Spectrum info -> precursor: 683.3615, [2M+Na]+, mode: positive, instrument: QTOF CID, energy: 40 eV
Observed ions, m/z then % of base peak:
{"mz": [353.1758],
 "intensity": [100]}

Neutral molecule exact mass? 330.1856. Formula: C18H23FN4O. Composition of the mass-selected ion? C36H46F2N8NaO2+. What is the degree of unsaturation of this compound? 9.
